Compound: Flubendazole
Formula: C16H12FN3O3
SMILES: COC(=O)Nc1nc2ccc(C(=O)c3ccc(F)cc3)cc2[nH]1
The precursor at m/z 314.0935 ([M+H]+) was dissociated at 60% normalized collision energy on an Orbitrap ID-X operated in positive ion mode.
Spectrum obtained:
* (113.0391,16%)
* (123.0235,100%) <C7H4FO+>
* (123.0344,21%)
* (282.0671,18%) <C15H9FN3O2+>
